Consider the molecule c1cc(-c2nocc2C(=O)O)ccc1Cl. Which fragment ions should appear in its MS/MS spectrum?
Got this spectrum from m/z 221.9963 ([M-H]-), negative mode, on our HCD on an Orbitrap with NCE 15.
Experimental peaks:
41.0029 100
68.0137 51
84.9926 15
178.0057 6
221.9955 5
126.9951 5
142.0292 2
